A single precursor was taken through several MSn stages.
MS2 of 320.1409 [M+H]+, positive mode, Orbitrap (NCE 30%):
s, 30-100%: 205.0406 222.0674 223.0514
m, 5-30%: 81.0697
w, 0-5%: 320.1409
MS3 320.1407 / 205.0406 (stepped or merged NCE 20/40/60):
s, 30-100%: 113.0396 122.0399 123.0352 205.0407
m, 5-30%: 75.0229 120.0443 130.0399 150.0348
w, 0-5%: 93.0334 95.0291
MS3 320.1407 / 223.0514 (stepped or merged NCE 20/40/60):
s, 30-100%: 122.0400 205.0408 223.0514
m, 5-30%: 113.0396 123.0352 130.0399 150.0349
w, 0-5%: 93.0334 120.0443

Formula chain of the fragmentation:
C16H19FN3O3+, minus C6H13NO gives C10H6FN2O2+
Question: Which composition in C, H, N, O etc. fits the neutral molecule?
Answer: C16H18FN3O3
Question: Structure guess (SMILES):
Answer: C1(NC(=O)c2nn(-c3ccccc3F)cc2O)CCC(O)CC1
